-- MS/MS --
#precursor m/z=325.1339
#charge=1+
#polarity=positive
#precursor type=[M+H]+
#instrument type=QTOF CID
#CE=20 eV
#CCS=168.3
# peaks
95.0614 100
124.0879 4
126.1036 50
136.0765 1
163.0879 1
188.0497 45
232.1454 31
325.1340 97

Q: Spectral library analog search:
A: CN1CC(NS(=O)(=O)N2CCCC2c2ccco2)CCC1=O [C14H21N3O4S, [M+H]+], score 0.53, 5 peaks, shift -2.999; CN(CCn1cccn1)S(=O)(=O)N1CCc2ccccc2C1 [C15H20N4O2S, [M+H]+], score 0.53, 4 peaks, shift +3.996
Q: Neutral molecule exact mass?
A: 324.1256
Q: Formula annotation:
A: C14H20N4O3S
Q: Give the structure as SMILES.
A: CN(Cc1nccn1C)S(=O)(=O)N1CCCC1c1ccco1
